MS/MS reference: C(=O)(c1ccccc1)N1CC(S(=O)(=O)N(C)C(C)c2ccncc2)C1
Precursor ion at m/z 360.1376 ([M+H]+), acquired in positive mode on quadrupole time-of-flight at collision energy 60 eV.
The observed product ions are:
# >30%
135.0927 121.0768 106.0665 105.0344 80.0506 77.0397
# 5-30%
94.0661
# <5%
120.0683 118.0655 104.0501 93.0587 79.0558 79.0437 78.0348
CCS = 180.5
